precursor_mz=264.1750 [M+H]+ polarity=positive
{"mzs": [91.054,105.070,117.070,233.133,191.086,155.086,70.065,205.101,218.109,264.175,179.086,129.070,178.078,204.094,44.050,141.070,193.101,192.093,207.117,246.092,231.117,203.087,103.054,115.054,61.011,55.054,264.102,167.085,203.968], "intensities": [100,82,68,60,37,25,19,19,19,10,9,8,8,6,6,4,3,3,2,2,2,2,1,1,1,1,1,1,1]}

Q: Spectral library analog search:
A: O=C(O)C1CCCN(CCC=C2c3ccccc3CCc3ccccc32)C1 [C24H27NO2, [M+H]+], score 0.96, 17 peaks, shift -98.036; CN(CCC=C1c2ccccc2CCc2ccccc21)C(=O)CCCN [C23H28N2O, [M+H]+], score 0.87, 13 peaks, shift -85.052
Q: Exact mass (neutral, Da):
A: 263.1674
Q: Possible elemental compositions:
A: C19H21N (+1.2 ppm), C9H19F2N7 (+2.7 ppm), C16H22FNO (-3.1 ppm), C11H25N3O2S (+3.7 ppm)
Q: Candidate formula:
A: C19H21N
Q: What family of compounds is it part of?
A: Dibenzocycloheptenes
Q: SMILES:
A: CNCCC=C1c2ccccc2CCc2ccccc21
Q: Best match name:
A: nortriptyline
Q: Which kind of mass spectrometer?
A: Orbitrap ID-X
Q: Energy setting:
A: NCE 30
